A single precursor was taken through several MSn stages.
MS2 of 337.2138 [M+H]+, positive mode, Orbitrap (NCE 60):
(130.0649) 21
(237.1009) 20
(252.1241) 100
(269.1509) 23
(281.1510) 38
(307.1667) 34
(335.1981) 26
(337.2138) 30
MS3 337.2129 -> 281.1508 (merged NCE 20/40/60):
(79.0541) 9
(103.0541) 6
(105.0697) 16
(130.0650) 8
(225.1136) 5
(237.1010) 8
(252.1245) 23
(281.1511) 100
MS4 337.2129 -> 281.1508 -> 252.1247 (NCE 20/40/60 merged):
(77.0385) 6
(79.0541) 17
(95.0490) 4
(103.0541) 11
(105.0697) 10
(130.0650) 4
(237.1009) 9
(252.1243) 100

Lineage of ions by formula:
C19H25N6+ -(C4H8)-> C15H17N6+ -(CH3N)-> C14H14N5+
1. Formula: C19H24N6
2. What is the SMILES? Cc1ccc(Nc2nc(N3CCCCC3)nc3c2cnn3C)c(C)c1
